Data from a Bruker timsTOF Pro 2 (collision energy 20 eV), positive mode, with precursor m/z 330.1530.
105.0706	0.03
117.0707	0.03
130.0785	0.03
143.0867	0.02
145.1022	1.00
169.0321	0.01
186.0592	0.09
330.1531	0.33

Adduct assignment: [M+H]+. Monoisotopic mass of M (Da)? 329.1449. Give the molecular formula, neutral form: C19H23NO2S. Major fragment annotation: 186.0592 C8H12NO2S+, 145.1022 C11H13+, 117.0707 C9H9+, 105.0706 C8H9+. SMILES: Cc1ccccc1C1CC(NCc2ccc(S(C)(=O)=O)cc2)C1. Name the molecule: N-[(4-methanesulfonylphenyl)methyl]-3-(2-methylphenyl)cyclobutan-1-amine.
